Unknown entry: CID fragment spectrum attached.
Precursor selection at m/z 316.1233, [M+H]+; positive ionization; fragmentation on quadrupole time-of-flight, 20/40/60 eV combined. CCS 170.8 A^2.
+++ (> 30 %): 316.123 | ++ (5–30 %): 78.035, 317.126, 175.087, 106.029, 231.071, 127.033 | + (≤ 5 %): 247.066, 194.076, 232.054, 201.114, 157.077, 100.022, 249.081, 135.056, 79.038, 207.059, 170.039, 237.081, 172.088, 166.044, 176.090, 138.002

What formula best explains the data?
C15H17N5OS
Contained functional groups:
amide; aniline nitrogen; pyridine; pyrrolidine
Compound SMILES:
O=C(c1ccccn1)N1CCC(Nc2nc(C3CC3)ns2)C1
